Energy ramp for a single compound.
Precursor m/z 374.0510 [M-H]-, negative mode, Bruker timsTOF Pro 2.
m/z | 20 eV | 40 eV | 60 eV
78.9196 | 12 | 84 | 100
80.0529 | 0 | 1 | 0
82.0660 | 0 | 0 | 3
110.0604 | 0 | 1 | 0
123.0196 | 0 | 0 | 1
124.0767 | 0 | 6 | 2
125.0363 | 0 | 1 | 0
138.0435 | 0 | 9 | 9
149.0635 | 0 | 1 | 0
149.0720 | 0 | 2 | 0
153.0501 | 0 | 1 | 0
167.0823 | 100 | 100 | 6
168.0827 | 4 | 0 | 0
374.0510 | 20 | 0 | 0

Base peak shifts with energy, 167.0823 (C8H11N2O2-) first, then 78.9196 (Br-) at the top of the ramp.
1. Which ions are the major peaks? 167.0823 C8H11N2O2-; 78.9196 Br-
2. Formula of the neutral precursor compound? C17H18BrN3O2
3. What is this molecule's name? 3-bromo-N-[1-(methylcarbamoyl)cyclopentyl]quinoline-2-carboxamide
4. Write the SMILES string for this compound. CNC(=O)C1(NC(=O)c2nc3ccccc3cc2Br)CCCC1
